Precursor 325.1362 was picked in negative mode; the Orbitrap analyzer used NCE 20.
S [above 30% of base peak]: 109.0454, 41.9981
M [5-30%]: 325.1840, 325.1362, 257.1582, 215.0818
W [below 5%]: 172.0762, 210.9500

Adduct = [M-H]-
Neutral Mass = 326.1431
Formula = C19H19FN2O2
Fragments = 215.0818 C12H11N2O2-; 172.0762 C11H10NO-; 109.0454 C7H6F-; 41.9981 CNO-
Diagnostic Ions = 41.9981 = cyanate
Groups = amide, lactam, benzene ring, aryl fluoride
Smiles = O=C(Cc1cccc(F)c1)NC1CCC(=O)NC1c1ccccc1
Name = rac-2-(3-fluorophenyl)-N-[(2R,3S)-6-oxo-2-phenylpiperidin-3-yl]acetamide
